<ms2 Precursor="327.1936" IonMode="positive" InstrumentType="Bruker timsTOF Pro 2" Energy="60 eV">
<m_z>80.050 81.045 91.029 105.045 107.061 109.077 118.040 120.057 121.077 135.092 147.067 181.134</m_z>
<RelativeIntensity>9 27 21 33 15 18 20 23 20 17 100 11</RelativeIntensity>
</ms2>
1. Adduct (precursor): [M+H]+
2. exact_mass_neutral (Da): 326.1855
3. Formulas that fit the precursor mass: C14H31FN2OS2 (+0.4 ppm), C17H22N6O (+2.5 ppm), C14H26N6OS (-7.8 ppm); 33 CHNOPSFCl formulas within 10 ppm
4. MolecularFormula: C17H22N6O
5. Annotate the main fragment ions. 147.067 C7H7N4+, 121.077 C7H9N2+, 120.057 C6H6N3+, 118.040 C6H4N3+, 109.077 C6H9N2+, 105.045 C6H5N2+, 91.029 C5H3N2+, 81.045 C4H5N2+
6. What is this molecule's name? 2-({[(2R,3S)-2-(1-ethyl-1H-pyrazol-5-yl)oxan-3-yl]methyl}amino)-6-methylpyrimidine-4-carbonitrile
7. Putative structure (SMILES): CCn1nccc1C1OCCCC1CNc1nc(C)cc(C#N)n1
